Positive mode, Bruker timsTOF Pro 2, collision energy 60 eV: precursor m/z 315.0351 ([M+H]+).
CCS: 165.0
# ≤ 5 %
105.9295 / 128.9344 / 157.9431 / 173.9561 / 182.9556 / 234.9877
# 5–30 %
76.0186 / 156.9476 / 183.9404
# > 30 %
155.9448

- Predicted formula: C12H15BrN2O3
- What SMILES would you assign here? CCC(C)C(NC(=O)c1ccc(Br)cn1)C(=O)O
- Compound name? (2S,3S)-2-[(5-bromopyridin-2-yl)formamido]-3-methylpentanoic acid
